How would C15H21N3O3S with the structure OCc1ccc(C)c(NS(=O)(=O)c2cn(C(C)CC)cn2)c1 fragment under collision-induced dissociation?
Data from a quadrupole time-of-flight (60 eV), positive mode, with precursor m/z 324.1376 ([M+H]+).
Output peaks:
91.0545 48
92.0623 24
93.0572 25
94.0654 100
108.0814 47
118.0654 33
119.0734 42
122.0605 39
CCS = 171.8
